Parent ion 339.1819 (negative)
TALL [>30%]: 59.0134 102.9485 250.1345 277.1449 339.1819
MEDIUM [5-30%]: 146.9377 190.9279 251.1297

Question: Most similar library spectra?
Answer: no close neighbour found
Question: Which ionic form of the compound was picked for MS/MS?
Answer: [M-H]-
Question: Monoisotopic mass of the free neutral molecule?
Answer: 340.1899
Question: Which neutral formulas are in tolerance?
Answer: C11H28N6O4S (-0.3 ppm), C14H25ClN8 (+0.3 ppm), C16H28ClF3N2 (-0.4 ppm), C14H24F4N4O (+1.6 ppm), C19H24N4O2 (-2.2 ppm); 20 CHNOPSFCl formulas within 5 ppm
Question: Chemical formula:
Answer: C19H24N4O2
Question: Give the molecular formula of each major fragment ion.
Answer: 277.1449 C17H17N4-, 251.1297 C15H15N4-, 250.1345 C16H16N3-, 59.0134 C2H3O2-
Question: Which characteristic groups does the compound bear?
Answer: alcohol; benzene ring; pyrazole; pyrimidine
Question: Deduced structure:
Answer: CCc1nn2c(NCCOCCO)cc(C)nc2c1-c1ccccc1
Question: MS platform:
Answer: Orbitrap ID-X
Question: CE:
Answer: stepped or merged NCE 20/45/60
